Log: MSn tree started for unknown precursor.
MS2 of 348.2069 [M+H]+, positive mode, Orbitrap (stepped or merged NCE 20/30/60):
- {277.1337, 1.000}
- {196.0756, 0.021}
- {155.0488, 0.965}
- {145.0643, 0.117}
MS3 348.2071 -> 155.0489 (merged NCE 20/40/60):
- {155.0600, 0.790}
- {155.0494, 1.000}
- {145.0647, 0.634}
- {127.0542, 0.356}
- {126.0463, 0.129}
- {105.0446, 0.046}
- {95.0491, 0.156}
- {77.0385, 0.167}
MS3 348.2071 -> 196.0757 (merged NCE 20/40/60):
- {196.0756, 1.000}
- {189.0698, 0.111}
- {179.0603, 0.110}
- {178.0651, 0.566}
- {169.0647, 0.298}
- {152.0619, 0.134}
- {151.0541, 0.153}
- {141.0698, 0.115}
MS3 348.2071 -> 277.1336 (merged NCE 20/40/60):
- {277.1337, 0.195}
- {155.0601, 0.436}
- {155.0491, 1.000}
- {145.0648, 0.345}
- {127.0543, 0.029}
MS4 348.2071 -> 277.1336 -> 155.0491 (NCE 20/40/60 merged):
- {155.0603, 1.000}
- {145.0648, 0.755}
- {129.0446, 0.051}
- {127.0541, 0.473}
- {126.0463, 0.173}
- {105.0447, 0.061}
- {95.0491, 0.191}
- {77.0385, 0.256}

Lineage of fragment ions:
C22H26N3O+ -(C11H19N3)-> C11H7O+
C22H26N3O+ -(C9H16N2)-> C13H10NO+
C22H26N3O+ -(C4H9N)-> C18H17N2O+ -(C7H10N2)-> C11H7O+
{"formula": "C22H25N3O", "smiles": "Cn1cccc1C(CNC(=O)c1ccc2ccccc2c1)N1CCCC1"}
